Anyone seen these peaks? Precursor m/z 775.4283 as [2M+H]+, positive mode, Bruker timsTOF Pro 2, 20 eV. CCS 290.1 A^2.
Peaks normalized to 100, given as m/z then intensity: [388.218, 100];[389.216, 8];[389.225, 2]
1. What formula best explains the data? C20H29N5OS
2. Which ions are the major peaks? 388.218 C20H30N5OS+
